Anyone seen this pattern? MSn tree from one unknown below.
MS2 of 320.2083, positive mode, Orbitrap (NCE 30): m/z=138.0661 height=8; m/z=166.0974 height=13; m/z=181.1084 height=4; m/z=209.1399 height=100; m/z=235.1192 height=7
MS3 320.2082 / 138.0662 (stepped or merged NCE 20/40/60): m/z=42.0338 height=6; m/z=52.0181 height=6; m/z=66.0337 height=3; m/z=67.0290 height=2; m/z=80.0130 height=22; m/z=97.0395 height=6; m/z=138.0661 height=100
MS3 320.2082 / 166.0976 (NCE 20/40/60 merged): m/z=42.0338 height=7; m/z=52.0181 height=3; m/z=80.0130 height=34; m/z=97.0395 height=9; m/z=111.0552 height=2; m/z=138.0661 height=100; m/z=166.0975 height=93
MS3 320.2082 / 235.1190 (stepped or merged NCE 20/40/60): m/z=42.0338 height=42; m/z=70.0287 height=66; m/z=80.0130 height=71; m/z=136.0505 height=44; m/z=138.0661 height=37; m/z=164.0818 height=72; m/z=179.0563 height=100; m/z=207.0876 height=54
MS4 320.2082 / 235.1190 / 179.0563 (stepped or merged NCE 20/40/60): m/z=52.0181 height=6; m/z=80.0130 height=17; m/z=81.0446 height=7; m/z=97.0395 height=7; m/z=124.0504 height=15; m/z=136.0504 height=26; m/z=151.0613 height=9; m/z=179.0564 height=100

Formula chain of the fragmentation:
C16H26N5O2+, minus C10H18N2O gives C6H8N3O+
C16H26N5O2+, minus C8H14N2O gives C8H12N3O+
C16H26N5O2+, minus C5H11N gives C11H15N4O2+, minus C4H8 gives C7H7N4O2+
{"adduct": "[M+H]+", "formula": "C16H25N5O2", "smiles": "C1CN(C(=O)NC2CCCC2)CCN1c1ccc(OCC)nn1"}
